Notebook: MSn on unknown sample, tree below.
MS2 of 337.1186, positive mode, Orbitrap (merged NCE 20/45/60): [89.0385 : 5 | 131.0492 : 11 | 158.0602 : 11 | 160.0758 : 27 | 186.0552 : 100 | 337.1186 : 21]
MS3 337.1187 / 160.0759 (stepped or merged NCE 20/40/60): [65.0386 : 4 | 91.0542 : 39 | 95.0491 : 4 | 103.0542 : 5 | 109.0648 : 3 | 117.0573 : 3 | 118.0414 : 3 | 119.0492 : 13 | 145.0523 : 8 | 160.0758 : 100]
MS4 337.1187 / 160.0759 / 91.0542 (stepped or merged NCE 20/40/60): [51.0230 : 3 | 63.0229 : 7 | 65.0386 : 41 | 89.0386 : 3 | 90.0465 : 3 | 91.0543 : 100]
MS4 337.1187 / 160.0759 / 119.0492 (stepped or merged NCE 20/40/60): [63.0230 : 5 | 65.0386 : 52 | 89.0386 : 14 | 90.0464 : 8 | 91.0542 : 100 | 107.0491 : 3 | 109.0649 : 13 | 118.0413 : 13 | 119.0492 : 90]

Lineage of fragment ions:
C19H17N2O4+, minus C9H7NO3 gives C10H10NO+, minus C3H3NO gives C7H7+
C19H17N2O4+, minus C9H7NO3 gives C10H10NO+, minus C2H3N gives C8H7O+
ADDUCT: [M+H]+
FORMULA: C19H16N2O4
NAME: CeMMEC1
SMILES: c12ccccc1c(=O)n(C)cc2C(=O)Nc1ccc2c(c1)OCCO2
